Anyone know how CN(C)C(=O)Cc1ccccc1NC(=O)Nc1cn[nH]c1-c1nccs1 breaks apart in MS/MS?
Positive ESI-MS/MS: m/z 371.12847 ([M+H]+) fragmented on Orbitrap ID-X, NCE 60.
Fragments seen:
```text
mz=46.06512 rel=74 annotation=C2H8N+
mz=58.99492 rel=7
mz=106.06496 rel=55 annotation=C7H8N+
mz=110.00575 rel=8
mz=111.00105 rel=5
mz=112.02140 rel=5
mz=113.01668 rel=5
mz=132.04427 rel=41 annotation=C8H6NO+
mz=137.01665 rel=58
mz=140.02751 rel=5
mz=167.03847 rel=24 annotation=C6H7N4S+
mz=193.01772 rel=100 annotation=C7H5N4OS+
```
